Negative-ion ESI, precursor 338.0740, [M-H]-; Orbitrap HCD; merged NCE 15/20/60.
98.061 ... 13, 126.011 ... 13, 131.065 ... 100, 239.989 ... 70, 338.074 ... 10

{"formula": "C15H18ClN3O2S", "smiles": "Clc1ccc(NC(=O)C2CC(=O)N(CC)C(=NCC)S2)cc1", "name": "(2Z)-N-(4-chlorophenyl)-3-ethyl-2-(ethylimino)-4-oxo-1,3-thiazinane-6-carboxamide"}
